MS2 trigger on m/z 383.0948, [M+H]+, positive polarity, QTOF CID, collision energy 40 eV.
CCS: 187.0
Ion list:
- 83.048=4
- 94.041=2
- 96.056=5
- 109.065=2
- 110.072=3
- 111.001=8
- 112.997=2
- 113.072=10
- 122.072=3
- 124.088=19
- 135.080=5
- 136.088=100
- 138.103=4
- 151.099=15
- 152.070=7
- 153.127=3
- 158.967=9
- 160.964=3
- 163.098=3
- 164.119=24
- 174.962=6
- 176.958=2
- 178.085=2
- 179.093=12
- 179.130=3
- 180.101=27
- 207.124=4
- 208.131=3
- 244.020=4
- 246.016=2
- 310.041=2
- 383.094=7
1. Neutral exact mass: 382.0866
2. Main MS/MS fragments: 179.093 C8H11N4O+; 164.119 C9H14N3+; 158.967 C6H4ClOS+; 124.088 C6H10N3+; 113.072 C5H9N2O+
3. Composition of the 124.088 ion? C6H10N3+
4. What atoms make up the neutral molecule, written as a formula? C16H19ClN4O3S
5. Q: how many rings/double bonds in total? 9
6. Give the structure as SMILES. Clc1cccc(S(=O)(=O)NC2CCCN(c3ccnn3CC)C2=O)c1
